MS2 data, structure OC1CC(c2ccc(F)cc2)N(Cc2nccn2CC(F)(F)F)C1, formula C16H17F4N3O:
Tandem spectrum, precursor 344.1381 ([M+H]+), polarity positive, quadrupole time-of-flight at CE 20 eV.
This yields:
ProductMz	Relative	label
151.0484	2.7	C5H6F3N2+
163.0483	8.3
176.0874	7.4	C11H11FN+
194.0984	100.0	C11H13FNO+
222.0855	10.8	C8H11F3N3O+
326.1281	7.6	C16H16F4N3+
344.1389	55.6	C16H18F4N3O+
